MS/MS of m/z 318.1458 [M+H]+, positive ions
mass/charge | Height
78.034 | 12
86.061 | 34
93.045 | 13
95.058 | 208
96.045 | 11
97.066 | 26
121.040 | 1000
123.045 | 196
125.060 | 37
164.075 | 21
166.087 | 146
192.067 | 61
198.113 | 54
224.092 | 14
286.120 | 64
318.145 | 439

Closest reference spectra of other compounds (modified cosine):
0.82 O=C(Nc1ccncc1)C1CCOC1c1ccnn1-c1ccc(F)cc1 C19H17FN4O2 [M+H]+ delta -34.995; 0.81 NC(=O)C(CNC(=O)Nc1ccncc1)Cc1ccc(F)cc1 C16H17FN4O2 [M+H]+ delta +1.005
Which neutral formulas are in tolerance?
C19H18F3N (-1.9 ppm), C16H19N3O4 (+3.1 ppm), C11H20ClN7O2 (+5.7 ppm), C7H18F3N9S (+8.6 ppm), C13H20F5NO2 (-9.1 ppm); 42 CHNOPSFCl formulas within 10 ppm
Molecular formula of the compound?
C16H19N3O4
Canonical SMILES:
COCc1ccc(C2COCCN2C(=O)Nc2ccncc2)o1
MS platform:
Bruker timsTOF Pro 2
CE:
stepped 20/40/60 eV
CCS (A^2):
172.9
